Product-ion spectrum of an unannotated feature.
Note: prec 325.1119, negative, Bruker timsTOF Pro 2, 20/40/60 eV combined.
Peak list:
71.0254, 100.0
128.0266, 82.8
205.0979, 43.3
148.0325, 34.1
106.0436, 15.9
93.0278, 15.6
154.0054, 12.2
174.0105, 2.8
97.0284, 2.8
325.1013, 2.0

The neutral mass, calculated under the [M-H]- assumption, is 325.1119 + 1.0073 = 326.1192 Da.
Entry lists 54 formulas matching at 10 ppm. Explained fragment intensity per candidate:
C14H16F2N4O3 +0.4 ppm, 100%
C15H20FN2O3P -1.2 ppm, 100%
C9H17ClF2N8O +3.0 ppm, 99%
C8H17F2N8O2P +3.6 ppm, 99%
Parsimony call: C14H16F2N4O3 (+0.4 ppm, RDBE 8) beats C15H20FN2O3P, which covers the fragments equally but needs more heteroatom kinds.
Reading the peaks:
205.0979 C11H13N2O2-, loss of C3H2F2N2O
154.0054 C5HFN3O2-, loss of C9H14FNO
148.0325 C4H4F2N3O-, loss of C10H11NO2
128.0266 C4H3FN3O-, loss of C10H12FNO2
93.0278 C2H3F2N2-, loss of C12H12N2O3
71.0254 C2H3N2O-, loss of C12H12F2N2O2
The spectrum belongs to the C14H16F2N4O3 compound COc1cccc(CCNC(=O)NCc2nc(C(F)F)no2)c1.
